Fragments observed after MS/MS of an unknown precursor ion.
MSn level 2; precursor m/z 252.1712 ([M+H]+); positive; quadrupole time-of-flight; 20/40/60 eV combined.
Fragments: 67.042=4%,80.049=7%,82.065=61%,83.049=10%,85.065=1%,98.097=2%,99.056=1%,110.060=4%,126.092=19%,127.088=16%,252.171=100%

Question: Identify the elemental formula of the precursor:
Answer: C13H22N3O2+
Question: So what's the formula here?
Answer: C13H21N3O2
Question: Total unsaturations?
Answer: 5
Question: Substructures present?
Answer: secondary amine, piperidine
Question: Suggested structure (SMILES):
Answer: C1CC(Cc2nc(C3CCOCC3)no2)CCN1
